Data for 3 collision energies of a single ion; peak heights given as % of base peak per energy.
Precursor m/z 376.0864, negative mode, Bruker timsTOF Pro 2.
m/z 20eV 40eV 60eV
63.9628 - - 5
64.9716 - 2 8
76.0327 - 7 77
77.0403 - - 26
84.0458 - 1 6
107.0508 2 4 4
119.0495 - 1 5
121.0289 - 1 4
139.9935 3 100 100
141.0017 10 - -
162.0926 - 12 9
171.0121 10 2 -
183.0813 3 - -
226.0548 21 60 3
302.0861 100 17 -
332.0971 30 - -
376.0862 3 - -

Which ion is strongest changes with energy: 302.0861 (C16H16NO3S-) at the low end, 139.9935 (C6H4O2S-) at the high end.
{"adduct": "[M-H]-", "fragments": "332.0971 C17H18NO4S-; 302.0861 C16H16NO3S-; 226.0548 C10H12NO3S-; 162.0926 C10H12NO-; 141.0017 C6H5O2S-; 139.9935 C6H4O2S-; 77.0403 C6H5-; 76.0327 C6H4-", "formula": "C18H19NO6S", "smiles": "COc1ccc(S(=O)(=O)N2CCOCC2c2ccccc2)cc1C(=O)O"}
